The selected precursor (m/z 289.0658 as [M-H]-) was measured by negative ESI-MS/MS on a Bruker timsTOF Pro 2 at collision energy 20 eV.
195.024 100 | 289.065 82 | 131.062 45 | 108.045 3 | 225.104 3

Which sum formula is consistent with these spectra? C14H14N2O3S
What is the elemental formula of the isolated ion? C14H13N2O3S-
Formula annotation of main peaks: 195.024 C8H7N2O2S-; 108.045 C6H6NO-
Which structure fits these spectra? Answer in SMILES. Cc1cc(C#N)ccc1S(=O)(=O)NCc1ccoc1C
What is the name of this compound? 4-cyano-2-methyl-N-[(2-methylfuran-3-yl)methyl]benzene-1-sulfonamide
